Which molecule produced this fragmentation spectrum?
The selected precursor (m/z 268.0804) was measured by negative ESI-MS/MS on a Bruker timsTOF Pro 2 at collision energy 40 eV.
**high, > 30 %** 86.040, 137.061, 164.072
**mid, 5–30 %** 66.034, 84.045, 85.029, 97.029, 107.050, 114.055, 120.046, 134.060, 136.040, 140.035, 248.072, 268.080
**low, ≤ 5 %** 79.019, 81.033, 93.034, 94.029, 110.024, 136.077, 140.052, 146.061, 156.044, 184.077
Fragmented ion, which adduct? [M-H]-. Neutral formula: C10H14F3NO4. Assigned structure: O=C(O)C1CCC(C(=O)NCCCC(F)(F)F)O1.
